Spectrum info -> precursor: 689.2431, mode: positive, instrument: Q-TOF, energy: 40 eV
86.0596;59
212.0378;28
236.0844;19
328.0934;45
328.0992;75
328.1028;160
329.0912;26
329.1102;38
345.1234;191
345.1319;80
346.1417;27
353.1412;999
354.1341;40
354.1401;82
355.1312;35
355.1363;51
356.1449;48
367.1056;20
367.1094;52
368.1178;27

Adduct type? [2M+H]+. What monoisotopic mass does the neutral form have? 344.1195. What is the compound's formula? C18H20N2O3S. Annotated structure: Cc1ccccc1C1CN(C(=O)c2cc(C(N)=O)cs2)C(C)CO1.
